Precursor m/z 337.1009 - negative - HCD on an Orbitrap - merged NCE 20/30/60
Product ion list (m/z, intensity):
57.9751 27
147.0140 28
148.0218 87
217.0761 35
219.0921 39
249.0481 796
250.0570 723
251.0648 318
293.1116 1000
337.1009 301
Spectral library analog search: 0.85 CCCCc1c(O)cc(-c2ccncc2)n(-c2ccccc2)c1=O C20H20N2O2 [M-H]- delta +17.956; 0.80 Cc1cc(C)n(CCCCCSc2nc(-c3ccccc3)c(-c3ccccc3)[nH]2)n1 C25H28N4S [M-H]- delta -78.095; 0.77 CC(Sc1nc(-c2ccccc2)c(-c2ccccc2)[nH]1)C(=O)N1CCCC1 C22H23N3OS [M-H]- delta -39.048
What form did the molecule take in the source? [M-H]-
Which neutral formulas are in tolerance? C18H20ClFO3 (-1.0 ppm), C19H18N2O2S (-2.1 ppm), C12H20F5O3P (+3.4 ppm); 42 CHNOPSFCl formulas within 5 ppm
Chemical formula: C19H18N2O2S
Q: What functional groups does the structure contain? carboxylic acid, thioether, benzene ring, imidazole
Suggested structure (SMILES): CCC(Sc1nc(-c2ccccc2)c(-c2ccccc2)[nH]1)C(=O)O
